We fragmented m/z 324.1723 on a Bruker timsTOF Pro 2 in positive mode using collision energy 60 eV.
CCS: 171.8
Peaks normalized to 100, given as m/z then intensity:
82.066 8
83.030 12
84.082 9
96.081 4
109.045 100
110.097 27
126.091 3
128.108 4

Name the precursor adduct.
[M+H]+
Neutral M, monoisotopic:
323.1645
Report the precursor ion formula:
C16H23FN3O3+
What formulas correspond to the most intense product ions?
128.108 C7H14NO+; 110.097 C7H12N+; 109.045 C7H6F+; 96.081 C6H10N+; 84.082 C5H10N+; 82.066 C5H8N+
Which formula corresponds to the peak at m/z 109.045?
C7H6F+
Which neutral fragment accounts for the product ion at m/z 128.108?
C9H9FN2O2
Substructure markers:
109.045 = fluorobenzyl; 84.082 = tetrahydropyridinium (piperidine type)
Molecular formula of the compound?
C16H22FN3O3
Hydrogen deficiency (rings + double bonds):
7
List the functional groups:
amide; tertiary amine; urea; benzene ring; piperidine; aryl fluoride
Identify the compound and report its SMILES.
CC(C(=O)NC(N)=O)N1CCCC(OCc2ccccc2F)C1
